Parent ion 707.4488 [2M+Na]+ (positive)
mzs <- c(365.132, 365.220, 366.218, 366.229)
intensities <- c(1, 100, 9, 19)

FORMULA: C21H30N2O2
FRAGMENTS: 365.220 C21H30N2NaO2+
INSTRUMENT: Bruker timsTOF Pro 2
COLLISION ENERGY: 40 eV
CCS: 268.2
